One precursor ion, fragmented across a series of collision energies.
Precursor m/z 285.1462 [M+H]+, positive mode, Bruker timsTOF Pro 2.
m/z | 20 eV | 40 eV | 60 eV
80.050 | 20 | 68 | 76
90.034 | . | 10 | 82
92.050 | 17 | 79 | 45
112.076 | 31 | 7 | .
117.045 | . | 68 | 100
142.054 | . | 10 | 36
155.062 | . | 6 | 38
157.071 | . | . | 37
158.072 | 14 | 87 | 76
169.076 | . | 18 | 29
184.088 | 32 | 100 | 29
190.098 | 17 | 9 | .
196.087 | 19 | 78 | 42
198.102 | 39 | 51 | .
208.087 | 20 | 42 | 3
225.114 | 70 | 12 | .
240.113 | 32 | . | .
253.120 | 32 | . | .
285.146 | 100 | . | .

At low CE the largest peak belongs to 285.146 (C14H17N6O+); by high CE, 117.045 (C7H5N2+) is largest.
fragments: 253.120 C13H13N6+, 198.102 C12H12N3+, 196.087 C12H10N3+, 190.098 C10H12N3O+, 184.088 C11H10N3+, 169.076 C11H9N2+, 158.072 C9H8N3+, 155.062 C10H7N2+
formula: C14H16N6O
smiles: c1(C2CN(c3nccc(C)c3C#N)CC2OC)c[nH]nn1
name: 2-[(3S,4S)-3-methoxy-4-(1H-1,2,3-triazol-4-yl)pyrrolidin-1-yl]-4-methylpyridine-3-carbonitrile
